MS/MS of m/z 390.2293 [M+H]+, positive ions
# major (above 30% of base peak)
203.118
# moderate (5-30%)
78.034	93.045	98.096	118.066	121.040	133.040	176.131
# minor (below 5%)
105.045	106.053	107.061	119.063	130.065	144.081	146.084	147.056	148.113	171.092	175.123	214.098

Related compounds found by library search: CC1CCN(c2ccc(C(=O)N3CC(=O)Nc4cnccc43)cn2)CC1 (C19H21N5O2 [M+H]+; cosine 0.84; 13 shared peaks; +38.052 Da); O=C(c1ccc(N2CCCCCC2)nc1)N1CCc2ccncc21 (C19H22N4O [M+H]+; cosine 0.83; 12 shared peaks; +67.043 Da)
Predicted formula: C23H27N5O
Main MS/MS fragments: 203.118 C12H15N2O+, 176.131 C11H16N2+, 133.040 C7H5N2O+, 121.040 C6H5N2O+, 118.066 C8H8N+, 98.096 C6H12N+, 93.045 C5H5N2+, 78.034 C5H4N+
Annotation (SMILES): Cc1c(NC(=O)c2ccc(N3CCCCCC3)nc2)c(C)nn1-c1ccccc1
Instrument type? Bruker timsTOF Pro 2
CE: 60 eV
CCS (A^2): 203.7
